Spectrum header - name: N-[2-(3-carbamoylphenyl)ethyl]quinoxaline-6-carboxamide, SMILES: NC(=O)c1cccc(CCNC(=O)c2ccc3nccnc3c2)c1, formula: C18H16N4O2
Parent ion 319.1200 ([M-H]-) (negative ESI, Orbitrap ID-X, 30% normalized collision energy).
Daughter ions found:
41.998 739 CNO-
134.061 647 C8H8NO-
136.040 138
147.056 210
172.051 347 C9H6N3O-
185.059 281 C10H7N3O-
189.066 999 C10H9N2O2-
319.120 639 C18H15N4O2-
